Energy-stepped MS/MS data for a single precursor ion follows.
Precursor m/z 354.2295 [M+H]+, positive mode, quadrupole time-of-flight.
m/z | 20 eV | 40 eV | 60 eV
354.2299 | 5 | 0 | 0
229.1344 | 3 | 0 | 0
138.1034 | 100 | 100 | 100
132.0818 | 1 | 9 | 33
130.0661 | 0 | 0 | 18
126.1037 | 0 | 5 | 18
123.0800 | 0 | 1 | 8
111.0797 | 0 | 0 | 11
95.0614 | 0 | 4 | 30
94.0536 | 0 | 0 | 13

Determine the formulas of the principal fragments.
138.1034 C7H12N3+; 132.0818 C9H10N+; 130.0661 C9H8N+; 126.1037 C6H12N3+; 95.0614 C5H7N2+; 94.0536 C5H6N2+
Identify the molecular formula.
C20H27N5O
Annotation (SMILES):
c1cccc2c1CN(Cc1cnc(N(C)C)n1C)C(C(=O)NC1CC1)C2
